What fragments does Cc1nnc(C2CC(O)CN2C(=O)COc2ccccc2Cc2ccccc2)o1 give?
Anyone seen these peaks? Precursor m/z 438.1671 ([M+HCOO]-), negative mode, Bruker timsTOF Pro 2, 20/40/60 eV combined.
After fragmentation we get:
1) [91.030] 45
2) [156.081] 28
3) [182.074] 59
4) [223.076] 999
5) [224.145] 22
6) [248.072] 162
7) [261.107] 28
8) [392.161] 482
Ion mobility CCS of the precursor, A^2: 203.3
